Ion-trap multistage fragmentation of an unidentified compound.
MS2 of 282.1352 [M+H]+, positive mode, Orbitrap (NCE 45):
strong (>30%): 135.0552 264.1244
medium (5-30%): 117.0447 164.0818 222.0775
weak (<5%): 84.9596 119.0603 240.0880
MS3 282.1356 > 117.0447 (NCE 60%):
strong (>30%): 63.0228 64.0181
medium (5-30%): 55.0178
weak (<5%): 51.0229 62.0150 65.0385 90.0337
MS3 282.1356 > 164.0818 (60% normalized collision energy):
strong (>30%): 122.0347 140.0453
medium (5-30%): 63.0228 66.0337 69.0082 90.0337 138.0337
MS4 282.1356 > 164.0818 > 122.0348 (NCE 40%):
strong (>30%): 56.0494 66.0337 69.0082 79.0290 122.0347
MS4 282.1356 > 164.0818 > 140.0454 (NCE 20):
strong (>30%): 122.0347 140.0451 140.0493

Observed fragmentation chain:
C15H16N5O+ -(C8H11N3O)-> C7H5N2+
C15H16N5O+ -(C7H6N2)-> C8H10N3O+ -(C3H6)-> C5H4N3O+
From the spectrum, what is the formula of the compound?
C15H15N5O
SMILES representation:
Cc1nc(C(=O)Nc2cc3n(n2)CCCC3)ccc1C#N
